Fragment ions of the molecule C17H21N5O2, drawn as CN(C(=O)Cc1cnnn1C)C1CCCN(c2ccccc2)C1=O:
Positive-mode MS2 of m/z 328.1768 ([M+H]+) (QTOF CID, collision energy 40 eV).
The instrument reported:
124.0511(100) C5H6N3O+
146.0967(97) C10H12N+
84.0811(27) C5H10N+
96.0449(21) C5H6NO+
187.1235(13) C12H15N2+
125.0719(5) C6H9N2O+
126.0793(4)
127.0865(4) C6H11N2O+
205.1340(4) C12H17N2O+
300.1711(3)
174.0913(3) C11H12NO+
144.0805(3) C10H10N+
